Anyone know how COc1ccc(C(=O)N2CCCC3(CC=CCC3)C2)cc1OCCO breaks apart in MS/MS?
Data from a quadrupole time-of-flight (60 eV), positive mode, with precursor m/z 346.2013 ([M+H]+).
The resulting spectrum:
strong (>30%): 151.0397 [C8H7O3+] 123.0449 [C7H7O2+]
medium (5-30%): 195.0655 [C10H11O4+] 108.0212 93.0705 [C7H9+] 91.0549 [C7H7+] 79.0545 [C6H7+] 77.0387 [C6H5+]
CCS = 182.6
